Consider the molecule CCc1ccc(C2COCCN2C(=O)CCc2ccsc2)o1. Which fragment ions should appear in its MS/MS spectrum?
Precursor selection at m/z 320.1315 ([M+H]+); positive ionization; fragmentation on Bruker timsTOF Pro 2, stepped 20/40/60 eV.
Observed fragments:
86.0599 [10] C4H8NO+
97.0110 [81] C5H5S+
99.0073 [4]
111.0266 [8] C6H7S+
138.0384 [10] C7H8NS+
182.0641 [100] C9H12NOS+
224.0740 [2] C11H14NO2S+
Ion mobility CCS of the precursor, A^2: 172.7
